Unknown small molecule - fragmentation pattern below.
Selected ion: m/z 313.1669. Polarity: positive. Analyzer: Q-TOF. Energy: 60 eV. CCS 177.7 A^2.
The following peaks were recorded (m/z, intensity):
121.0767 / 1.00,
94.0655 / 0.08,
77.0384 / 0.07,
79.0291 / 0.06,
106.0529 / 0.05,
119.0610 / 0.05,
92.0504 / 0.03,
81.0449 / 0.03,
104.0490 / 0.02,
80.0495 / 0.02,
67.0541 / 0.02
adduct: [M+H]+
formula: C17H20N4O2
groups: methoxy; aniline nitrogen; benzene ring; pyrazole
smiles: COCCc1ccc2oc(NCc3cnn4c3CCC4)nc2c1
